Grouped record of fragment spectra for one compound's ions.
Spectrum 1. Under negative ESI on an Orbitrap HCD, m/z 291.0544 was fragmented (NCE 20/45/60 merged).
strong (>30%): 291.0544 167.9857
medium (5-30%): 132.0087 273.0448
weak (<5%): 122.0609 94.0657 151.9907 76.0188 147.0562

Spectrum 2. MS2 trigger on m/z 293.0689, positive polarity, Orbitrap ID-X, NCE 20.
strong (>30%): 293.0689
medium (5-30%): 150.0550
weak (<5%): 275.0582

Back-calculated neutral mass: 292.0617 from 291.0544 as [M-H]-, 292.0616 from 293.0689 as [M+H]+.
Composition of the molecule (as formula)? C14H13ClN2O3
Identify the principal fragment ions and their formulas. from the [M-H]- precursor, 273.0448 C14H10ClN2O2-, 167.9857 C7H3ClNO2-, 132.0087 C7H2NO2-, 122.0609 C7H8NO-, 94.0657 C6H8N-
Identify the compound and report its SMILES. CCc1cc(C(=O)Nc2ccc(Cl)cc2O)cc(=O)[nH]1
